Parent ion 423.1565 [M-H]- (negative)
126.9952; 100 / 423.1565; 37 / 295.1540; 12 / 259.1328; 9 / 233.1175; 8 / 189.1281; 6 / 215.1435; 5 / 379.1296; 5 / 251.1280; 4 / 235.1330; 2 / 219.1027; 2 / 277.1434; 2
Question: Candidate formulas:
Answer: C19H20F4N6O (+0.7 ppm), C15H28N4O8S (+2.3 ppm), C15H22FN10O2P (-2.6 ppm), C22H29ClO6 (-3.5 ppm), C16H26F6N2O2S (+4.4 ppm); 93 CHNOPSFCl formulas within 5 ppm
Question: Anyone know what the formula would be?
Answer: C22H29ClO6
Question: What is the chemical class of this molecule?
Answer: Lipids and lipid-like molecules > Fatty Acyls > Eicosanoids
Question: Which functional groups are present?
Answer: carboxylic acid, alcohol, benzene ring, aryl chloride
Question: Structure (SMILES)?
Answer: O=C(O)CCCC=CCC1C(O)CC(O)C1C=CC(O)COc1cccc(Cl)c1
Question: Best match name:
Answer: cloprostenol
Question: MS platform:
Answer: Orbitrap ID-X
Question: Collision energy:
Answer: NCE 20/30/60 merged
